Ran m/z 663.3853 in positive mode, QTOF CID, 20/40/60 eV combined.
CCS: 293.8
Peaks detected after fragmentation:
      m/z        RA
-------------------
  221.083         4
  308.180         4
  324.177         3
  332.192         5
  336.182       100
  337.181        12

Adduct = [2M+H]+
Formula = C18H25N3O3
